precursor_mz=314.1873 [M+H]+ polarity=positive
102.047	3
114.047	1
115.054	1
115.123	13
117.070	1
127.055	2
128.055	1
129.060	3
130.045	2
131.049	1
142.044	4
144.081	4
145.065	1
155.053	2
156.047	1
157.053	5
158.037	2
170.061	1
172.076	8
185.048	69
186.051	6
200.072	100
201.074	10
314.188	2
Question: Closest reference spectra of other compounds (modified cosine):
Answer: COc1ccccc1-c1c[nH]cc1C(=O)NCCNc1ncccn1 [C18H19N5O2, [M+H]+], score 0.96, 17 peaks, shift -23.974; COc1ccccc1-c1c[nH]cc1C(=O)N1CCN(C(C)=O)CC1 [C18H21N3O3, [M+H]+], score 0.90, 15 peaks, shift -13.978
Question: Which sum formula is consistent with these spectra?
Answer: C18H23N3O2
Question: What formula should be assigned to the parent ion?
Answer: C18H24N3O2+
Question: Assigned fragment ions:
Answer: 200.072 C12H10NO2+, 185.048 C11H7NO2+, 172.076 C11H10NO+, 157.053 C10H7NO+, 144.081 C10H10N+, 142.044 C10H6O+, 115.123 C6H15N2+
Question: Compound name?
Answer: 1-[4-(2-methoxyphenyl)-1H-pyrrole-3-carbonyl]-2,4-dimethylpiperazine
Question: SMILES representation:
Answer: COc1ccccc1-c1c[nH]cc1C(=O)N1CCN(C)CC1C
Question: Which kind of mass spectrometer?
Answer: Bruker timsTOF Pro 2
Question: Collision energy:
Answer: 20/40/60 eV combined
Question: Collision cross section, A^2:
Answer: 174.2
